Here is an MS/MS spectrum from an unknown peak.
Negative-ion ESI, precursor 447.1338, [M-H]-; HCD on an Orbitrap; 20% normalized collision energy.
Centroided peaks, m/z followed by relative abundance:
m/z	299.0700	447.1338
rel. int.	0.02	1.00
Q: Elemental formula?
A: C23H21ClN6O2
Q: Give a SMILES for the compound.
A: O=C(c1n[nH]c2c1CCCC2)N1CCc2c(nc3cc(-c4ccccc4Cl)[nH]n3c2=O)C1
